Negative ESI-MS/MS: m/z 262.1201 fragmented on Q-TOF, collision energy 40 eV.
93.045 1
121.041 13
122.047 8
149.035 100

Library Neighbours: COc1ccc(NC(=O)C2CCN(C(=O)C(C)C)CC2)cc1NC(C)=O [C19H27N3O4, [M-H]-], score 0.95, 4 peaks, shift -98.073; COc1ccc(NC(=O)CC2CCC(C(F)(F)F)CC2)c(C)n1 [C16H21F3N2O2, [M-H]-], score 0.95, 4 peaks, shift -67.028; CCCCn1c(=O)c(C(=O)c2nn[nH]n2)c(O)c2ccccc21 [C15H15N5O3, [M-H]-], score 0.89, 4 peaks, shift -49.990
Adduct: [M-H]-
Formula: C13H17N3O3
Smiles: COc1ccc(NC(=O)C2CCCC(=O)N2)c(C)n1
